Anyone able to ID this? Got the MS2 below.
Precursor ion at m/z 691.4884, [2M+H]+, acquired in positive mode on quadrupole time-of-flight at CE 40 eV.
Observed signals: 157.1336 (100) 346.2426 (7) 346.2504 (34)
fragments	346.2504 C20H32N3O2+, 157.1336 C8H17N2O+
formula	C20H31N3O2
groups	amide, urea, benzene ring, pyrrolidine
smiles	CC(=O)N1CCC(CN(C)C(=O)NC(C)Cc2cc(C)cc(C)c2)C1
